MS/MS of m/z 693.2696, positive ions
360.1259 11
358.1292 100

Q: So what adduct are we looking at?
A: [2M+Na]+
Q: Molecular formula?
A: C17H22ClN3O2
Q: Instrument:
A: Bruker timsTOF Pro 2
Q: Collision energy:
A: 40 eV
Q: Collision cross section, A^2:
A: 239.4
